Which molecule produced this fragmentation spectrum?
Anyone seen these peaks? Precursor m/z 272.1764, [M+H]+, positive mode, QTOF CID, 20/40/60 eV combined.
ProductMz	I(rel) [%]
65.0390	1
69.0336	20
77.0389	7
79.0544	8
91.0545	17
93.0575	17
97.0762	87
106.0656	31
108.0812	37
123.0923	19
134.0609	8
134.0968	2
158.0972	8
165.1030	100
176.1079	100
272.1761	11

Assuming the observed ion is [M+H]+, M is 272.1764 - 1.0073 = 271.1691 Da.
9 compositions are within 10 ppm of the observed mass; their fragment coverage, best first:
C16H21N3O +2.4 ppm, 100%
C13H22FN3O2 -1.8 ppm, 75%
C13H25N3OS -10.0 ppm, 75%
Fragment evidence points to C16H21N3O; deviation +2.4 ppm, 8 rings plus double bonds.
Here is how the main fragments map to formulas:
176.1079 C11H14NO+, loss of C5H8N2
165.1030 C9H13N2O+, loss of C7H9N
123.0923 C7H11N2+, loss of C9H11NO
108.0812 C7H10N+, loss of C9H12N2O
106.0656 C7H8N+, loss of C9H14N2O
97.0762 C5H9N2+, loss of C11H13NO
69.0336 C4H5O+, loss of C12H17N3
The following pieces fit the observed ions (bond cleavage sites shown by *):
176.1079 *C(C)CC(=O)Nc1ccc(C)cc1
165.1030 *C(=O)CC(C)n1nc(C)cc1C
123.0923 *C(C)n1nc(C)cc1C
108.0812 *Nc1ccc(C)cc1
Record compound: 3-(3,5-dimethyl-1H-pyrazol-1-yl)-N-(4-methylphenyl)butanamide [C16H21N3O] Cc1ccc(NC(=O)CC(C)n2nc(C)cc2C)cc1
